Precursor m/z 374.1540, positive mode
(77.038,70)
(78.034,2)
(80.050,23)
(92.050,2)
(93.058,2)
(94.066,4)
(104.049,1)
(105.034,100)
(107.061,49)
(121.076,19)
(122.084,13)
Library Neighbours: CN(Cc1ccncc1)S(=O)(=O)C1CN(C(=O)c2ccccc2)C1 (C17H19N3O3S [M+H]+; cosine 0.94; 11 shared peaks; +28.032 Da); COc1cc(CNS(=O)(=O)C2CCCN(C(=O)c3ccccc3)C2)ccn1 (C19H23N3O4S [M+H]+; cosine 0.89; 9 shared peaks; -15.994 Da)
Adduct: [M+H]+
Formula: C19H23N3O3S
Fragments: 121.076 C7H9N2+; 107.061 C6H7N2+; 105.034 C7H5O+; 80.050 C5H6N+; 77.038 C6H5+
Smiles: CN(Cc1ccncc1)S(=O)(=O)C1CCCN(C(=O)c2ccccc2)C1
Instrument: Bruker timsTOF Pro 2
Collision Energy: 60 eV
Ccs: 181.8
